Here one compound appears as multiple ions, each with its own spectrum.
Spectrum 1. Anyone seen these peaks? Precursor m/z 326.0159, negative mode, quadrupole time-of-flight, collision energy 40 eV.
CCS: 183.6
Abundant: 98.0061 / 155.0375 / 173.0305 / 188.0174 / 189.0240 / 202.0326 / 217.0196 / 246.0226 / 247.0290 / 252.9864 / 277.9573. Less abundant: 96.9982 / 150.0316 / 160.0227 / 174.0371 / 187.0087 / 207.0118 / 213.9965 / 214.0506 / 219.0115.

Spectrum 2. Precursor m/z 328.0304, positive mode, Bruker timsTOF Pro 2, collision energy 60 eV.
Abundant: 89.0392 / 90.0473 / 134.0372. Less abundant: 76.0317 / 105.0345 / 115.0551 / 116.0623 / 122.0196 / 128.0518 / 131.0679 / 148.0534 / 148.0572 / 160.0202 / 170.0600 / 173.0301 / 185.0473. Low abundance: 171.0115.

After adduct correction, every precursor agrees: 327.0232 from 326.0159 as [M-H]-; 327.0231 from 328.0304 as [M+H]+.
So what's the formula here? C13H13NO5S2
Peak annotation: from the [M+H]+ precursor, 148.0534 C9H8O2+, 134.0372 C8H6O2+, 90.0473 C7H6+, 89.0392 C7H5+, 76.0317 C6H4+
Can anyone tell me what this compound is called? methyl 2-methoxy-4-[(thiophen-3-yl)sulfamoyl]benzoate
Best-matching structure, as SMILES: COC(=O)c1ccc(S(=O)(=O)Nc2ccsc2)cc1OC
